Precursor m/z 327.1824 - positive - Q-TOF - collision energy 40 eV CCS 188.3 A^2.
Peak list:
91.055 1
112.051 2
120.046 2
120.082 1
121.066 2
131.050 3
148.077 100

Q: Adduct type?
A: [M+H]+
Q: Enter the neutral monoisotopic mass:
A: 326.1743
Q: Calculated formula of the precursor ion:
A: C18H23N4O2+
Q: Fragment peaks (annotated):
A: 148.077 C9H10NO+; 131.050 C9H7O+
Q: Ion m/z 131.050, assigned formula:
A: C9H7O+
Q: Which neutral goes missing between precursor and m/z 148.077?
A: C9H13N3O
Q: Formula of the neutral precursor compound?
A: C18H22N4O2
Q: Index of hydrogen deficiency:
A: 10
Q: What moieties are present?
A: amide; secondary amine; benzene ring; pyrazole
Q: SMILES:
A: C1CCCC1n1cc(NC(=O)C2NCCOc3ccccc32)cn1
